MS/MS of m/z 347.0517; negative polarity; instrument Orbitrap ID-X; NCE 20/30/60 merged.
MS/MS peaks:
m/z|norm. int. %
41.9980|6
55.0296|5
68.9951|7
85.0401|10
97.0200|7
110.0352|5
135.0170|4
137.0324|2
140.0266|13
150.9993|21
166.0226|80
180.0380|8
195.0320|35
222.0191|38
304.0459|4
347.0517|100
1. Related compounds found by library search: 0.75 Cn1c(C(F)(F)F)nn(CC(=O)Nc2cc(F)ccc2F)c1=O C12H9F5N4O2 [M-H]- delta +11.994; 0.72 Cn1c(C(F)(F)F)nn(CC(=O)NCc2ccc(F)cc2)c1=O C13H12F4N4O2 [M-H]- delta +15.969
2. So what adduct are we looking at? [M-H]-
3. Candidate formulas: C19H12F4S (-1.7 ppm), C15H18ClFO4S (-2.5 ppm), C13H12ClF3N4O2 (-3.2 ppm), C19H10ClFN4 (+3.4 ppm), C16H8N6O4 (-5.0 ppm); 62 CHNOPSFCl formulas within 5 ppm
4. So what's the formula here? C13H12ClF3N4O2
5. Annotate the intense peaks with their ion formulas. 140.0266 C5H3FN3O-; 110.0352 C4H4N3O-; 68.9951 CF3-; 41.9980 CNO-
6. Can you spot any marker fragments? 41.9980 = cyanate
7. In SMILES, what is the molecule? Cc1ccc(NC(=O)Cn2nc(C(F)(F)F)n(C)c2=O)cc1Cl
